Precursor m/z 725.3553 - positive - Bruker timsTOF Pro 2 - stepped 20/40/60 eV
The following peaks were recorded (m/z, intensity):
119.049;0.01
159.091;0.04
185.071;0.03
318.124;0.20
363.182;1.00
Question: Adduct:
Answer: [2M+H]+
Question: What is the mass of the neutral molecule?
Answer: 362.1743
Question: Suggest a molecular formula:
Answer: C21H22N4O2
Question: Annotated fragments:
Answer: 363.182 C21H23N4O2+, 318.124 C19H16N3O2+, 185.071 C11H9N2O+, 159.091 C10H11N2+
Question: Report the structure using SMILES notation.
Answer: CCNC(=O)c1cccc(CNC(=O)c2cnc(C)n2-c2ccccc2)c1
